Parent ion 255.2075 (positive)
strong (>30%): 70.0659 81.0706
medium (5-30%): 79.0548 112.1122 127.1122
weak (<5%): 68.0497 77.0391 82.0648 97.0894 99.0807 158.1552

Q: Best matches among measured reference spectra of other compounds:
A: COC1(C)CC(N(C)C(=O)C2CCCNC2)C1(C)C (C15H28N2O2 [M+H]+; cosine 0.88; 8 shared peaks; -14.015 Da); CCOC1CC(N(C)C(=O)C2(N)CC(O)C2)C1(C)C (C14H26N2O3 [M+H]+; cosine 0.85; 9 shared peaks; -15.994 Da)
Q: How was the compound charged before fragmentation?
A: [M+H]+
Q: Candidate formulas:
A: C14H26N2O2 (+3.1 ppm), C7H23FN8O (+9.2 ppm)
Q: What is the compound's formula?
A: C14H26N2O2
Q: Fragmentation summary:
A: 127.1122 C8H15O+, 112.1122 C7H14N+, 81.0706 C6H9+, 79.0548 C6H7+, 70.0659 C4H8N+
Q: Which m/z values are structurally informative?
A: 70.0659 = pyrrolinium (proline/pyrrolidine immonium)
Q: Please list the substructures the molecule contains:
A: amide; secondary amine; pyrrolidine
Q: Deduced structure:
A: CCOC1CC(N(C)C(=O)C2CCCN2)C1(C)C
Q: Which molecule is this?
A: (2S)-N-(3-ethoxy-2,2-dimethylcyclobutyl)-N-methylpyrrolidine-2-carboxamide
Q: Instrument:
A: Bruker timsTOF Pro 2
Q: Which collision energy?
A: 40 eV
Q: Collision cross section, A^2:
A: 164.7
